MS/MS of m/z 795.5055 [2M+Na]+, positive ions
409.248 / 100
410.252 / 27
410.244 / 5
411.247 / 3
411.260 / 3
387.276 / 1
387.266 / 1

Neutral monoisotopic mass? 386.2569. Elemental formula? C23H34N2O3. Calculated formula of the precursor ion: C46H68N4NaO6+. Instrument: Bruker timsTOF Pro 2. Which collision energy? 60 eV. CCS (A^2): 279.0.
